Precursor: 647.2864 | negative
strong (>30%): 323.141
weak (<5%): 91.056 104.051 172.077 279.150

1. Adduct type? [2M-H]-
2. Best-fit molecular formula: C19H20N2O3
3. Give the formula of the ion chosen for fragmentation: C38H39N4O6-
4. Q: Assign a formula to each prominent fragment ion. 323.141 C19H19N2O3-, 91.056 C7H7-
5. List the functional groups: carboxylic acid, urea, benzene ring
6. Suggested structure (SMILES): c1cc(CNC(=O)NCC2CC2c2ccccc2)ccc1C(=O)O
7. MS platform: Bruker timsTOF Pro 2
8. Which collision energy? 40 eV
9. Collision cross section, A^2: 248.3
